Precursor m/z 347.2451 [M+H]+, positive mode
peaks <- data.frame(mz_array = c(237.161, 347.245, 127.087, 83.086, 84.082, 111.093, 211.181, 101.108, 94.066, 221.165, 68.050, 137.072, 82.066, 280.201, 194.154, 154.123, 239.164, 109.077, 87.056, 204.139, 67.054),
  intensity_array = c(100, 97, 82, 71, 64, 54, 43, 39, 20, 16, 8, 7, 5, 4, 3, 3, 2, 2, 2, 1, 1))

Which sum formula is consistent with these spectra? C19H30N4O2
Main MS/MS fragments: 237.161 C13H21N2O2+, 127.087 C6H11N2O+, 111.093 C6H11N2+, 84.082 C5H10N+, 83.086 C6H11+
Diagnostic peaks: 84.082 = tetrahydropyridinium (piperidine type)
Write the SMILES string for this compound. C1CN(C(=O)C2CCCCC2)CCC1NC(=O)NCCn1cccc1
Which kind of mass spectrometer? Bruker timsTOF Pro 2
Which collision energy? 20/40/60 eV combined
CCS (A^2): 184.9
